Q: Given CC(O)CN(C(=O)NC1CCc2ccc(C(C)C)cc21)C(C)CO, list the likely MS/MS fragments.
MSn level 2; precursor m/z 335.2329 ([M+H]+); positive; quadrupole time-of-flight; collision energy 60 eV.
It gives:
| m/z (Th) | relative abundance | Ion |
| --- | --- | --- |
| 91.0549 | 0.08 | C7H7+ |
| 98.0974 | 0.11 | C6H12N+ |
| 115.0551 | 0.25 | C9H7+ |
| 116.1078 | 0.11 | C6H14NO+ |
| 117.0708 | 1.00 | C9H9+ |
| 134.1183 | 0.06 | C6H16NO2+ |
| 159.1178 | 0.08 | C12H15+ |
